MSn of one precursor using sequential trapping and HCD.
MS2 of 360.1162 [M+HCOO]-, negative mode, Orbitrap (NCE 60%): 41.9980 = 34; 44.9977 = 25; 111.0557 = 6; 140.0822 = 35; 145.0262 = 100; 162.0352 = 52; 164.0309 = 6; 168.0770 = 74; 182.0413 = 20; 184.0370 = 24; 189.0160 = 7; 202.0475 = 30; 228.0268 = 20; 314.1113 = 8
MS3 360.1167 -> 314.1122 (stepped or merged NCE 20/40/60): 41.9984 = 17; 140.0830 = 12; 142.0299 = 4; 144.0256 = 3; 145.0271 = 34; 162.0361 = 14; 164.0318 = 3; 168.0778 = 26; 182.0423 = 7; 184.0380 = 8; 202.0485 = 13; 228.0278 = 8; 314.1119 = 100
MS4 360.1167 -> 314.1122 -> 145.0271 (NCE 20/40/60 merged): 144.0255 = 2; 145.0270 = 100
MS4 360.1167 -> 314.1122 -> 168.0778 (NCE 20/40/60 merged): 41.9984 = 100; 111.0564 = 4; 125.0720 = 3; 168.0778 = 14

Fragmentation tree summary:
C15H17F3N3O4- -(CH2O2)-> C14H15F3N3O2- -(C7H11N3O2)-> C7H4F3-
C15H17F3N3O4- -(CH2O2)-> C14H15F3N3O2- -(C7H5F3)-> C7H10N3O2-
{"formula": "C14H16F3N3O2", "smiles": "O=C(CNC(=O)c1cccc(C(F)(F)F)c1)NC1CCNC1"}
